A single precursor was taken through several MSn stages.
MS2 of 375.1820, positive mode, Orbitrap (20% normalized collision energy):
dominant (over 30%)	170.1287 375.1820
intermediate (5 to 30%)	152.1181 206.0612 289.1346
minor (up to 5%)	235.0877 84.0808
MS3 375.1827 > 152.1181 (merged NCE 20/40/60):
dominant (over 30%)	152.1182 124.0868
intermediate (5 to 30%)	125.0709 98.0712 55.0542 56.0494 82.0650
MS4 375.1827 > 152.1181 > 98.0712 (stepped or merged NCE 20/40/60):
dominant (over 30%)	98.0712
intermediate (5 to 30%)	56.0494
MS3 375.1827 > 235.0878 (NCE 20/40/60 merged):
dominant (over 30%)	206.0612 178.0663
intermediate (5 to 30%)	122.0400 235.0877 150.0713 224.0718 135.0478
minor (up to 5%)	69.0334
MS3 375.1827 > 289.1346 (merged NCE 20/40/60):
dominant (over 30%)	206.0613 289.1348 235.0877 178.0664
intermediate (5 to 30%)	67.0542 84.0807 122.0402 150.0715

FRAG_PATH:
C19H24FN4O3+ -(C11H10FNO3)-> C8H14N3+ -(C4H6)-> C4H8N3+
C19H24FN4O3+ -(C7H12N2O)-> C12H12FN2O2+
C19H24FN4O3+ -(C3H6N2O)-> C16H18FN2O2+
What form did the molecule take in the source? [M+H]+
Assigned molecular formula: C19H23FN4O3
Enter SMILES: O=C(C1CCN(c2ccc(F)cc2)C1=O)N1CCC(N2CCNC2=O)CC1
Best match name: 1-{1-[1-(4-fluorophenyl)-2-oxopyrrolidine-3-carbonyl]piperidin-4-yl}imidazolidin-2-one
